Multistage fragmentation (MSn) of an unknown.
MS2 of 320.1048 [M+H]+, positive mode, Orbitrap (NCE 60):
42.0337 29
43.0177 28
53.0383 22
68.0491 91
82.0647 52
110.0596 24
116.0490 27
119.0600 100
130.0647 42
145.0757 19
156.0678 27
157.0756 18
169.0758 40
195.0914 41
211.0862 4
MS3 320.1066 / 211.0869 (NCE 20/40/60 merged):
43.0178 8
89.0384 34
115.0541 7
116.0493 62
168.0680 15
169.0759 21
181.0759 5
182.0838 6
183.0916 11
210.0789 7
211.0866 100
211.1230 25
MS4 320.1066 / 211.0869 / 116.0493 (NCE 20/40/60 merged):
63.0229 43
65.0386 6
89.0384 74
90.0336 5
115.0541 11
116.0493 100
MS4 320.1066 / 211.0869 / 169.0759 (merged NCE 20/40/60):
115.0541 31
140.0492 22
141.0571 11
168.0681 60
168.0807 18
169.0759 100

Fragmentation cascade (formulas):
C15H18N3O3S+, minus C2H7NO2S gives C13H11N2O+, minus C5H5NO gives C8H6N+
C15H18N3O3S+, minus C2H7NO2S gives C13H11N2O+, minus C2H2O gives C11H9N2+
FORMULA: C15H17N3O3S
SMILES: Cc1noc(C)c1CN1c2ccccc2N(C2CC2)S1(=O)=O
